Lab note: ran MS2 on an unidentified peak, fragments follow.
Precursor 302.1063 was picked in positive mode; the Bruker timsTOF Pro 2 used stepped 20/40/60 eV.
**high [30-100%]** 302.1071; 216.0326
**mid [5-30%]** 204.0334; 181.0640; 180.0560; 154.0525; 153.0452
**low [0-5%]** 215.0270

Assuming [M+H]+, what neutral mass results? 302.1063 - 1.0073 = 301.0990 Da.
The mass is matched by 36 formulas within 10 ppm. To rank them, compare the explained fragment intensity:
C14H15N5OS -2.3 ppm, 100%
C16H16ClN3O +2.8 ppm, 100%
C15H16N3O2P +3.4 ppm, 100%
C14H12FN5O2 +5.1 ppm, 100%
C17H11N5O +8.8 ppm, 96%
NOTE: C16H16ClN3O and C14H15N5OS tie on coverage -> reporting C16H16ClN3O (+2.8 ppm, RDBE 10)
Product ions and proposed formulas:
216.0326 C11H7ClN3+, loss of C5H10O
204.0334 C10H7ClN3+, loss of C6H10O
180.0560 C11H6N3+, loss of C5H11ClO
154.0525 C10H6N2+, loss of C6H11ClNO
153.0452 C10H5N2+, loss of C6H12ClNO
Final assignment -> 8-chloro-4-(4-hydroxy-3-methylpiperidin-1-yl)quinoline-3-carbonitrile, C16H16ClN3O, CC1CN(c2c(C#N)cnc3c(Cl)cccc23)CCC1O
